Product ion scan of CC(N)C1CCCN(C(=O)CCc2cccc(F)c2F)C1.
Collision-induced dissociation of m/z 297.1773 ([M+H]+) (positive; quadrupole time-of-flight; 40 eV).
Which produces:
m/e | height | Ion
83.074 | 2 | C5H9N+
84.081 | 7 | C5H10N+
91.055 | 2 | 
95.086 | 3 | C7H11+
101.039 | 3 | 
112.113 | 100 | C7H14N+
121.046 | 5 | 
127.036 | 4 | C7H5F2+
141.052 | 79 | C8H7F2+
280.152 | 3 | C16H20F2NO+
